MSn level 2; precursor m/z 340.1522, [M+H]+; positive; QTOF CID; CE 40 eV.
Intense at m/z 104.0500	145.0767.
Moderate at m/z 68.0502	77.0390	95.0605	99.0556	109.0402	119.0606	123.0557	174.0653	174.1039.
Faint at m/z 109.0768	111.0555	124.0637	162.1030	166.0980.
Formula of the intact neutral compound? C16H17N7O2. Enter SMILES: c1ccccc1-c1nnn(C(C)C(=O)NCc2nc(C3CC3)no2)n1.
